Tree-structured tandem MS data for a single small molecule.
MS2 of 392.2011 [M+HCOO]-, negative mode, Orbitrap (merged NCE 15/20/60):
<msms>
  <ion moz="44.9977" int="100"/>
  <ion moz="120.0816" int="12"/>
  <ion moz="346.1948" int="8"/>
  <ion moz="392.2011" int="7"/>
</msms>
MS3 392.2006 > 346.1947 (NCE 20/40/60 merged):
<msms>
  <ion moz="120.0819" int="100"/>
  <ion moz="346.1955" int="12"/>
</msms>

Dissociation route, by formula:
C20H30N3O3S- -(CH2O2)-> C19H28N3OS-
1. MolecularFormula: C19H29N3OS
2. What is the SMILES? Cc1ccc(NC(=O)NCC2CCN(C3CCSC3)CC2)cc1C
